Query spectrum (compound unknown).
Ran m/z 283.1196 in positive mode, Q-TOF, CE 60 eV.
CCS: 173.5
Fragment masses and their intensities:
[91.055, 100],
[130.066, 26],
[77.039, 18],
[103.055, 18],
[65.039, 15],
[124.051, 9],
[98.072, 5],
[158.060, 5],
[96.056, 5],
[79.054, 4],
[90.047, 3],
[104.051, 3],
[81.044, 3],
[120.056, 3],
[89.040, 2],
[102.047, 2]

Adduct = [M+H]+
Formula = C15H14N4O2
Smiles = c1(C)ccc(-c2cc(C(=O)Nc3cc(C)n[nH]3)on2)cc1
